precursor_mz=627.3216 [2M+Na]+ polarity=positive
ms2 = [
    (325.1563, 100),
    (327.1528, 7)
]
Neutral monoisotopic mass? 302.1664. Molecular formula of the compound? C14H26N2O3S. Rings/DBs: 3. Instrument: Bruker timsTOF Pro 2. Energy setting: 40 eV. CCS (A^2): 241.6.
